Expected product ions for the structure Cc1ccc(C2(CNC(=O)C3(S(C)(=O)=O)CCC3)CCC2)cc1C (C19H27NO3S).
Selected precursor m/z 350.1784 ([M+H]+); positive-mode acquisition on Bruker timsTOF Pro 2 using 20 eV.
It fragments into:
**High** 119.086 173.133
**Mid** 178.054 244.101 350.179
**Low** 67.055 161.027
Collision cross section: 181.0
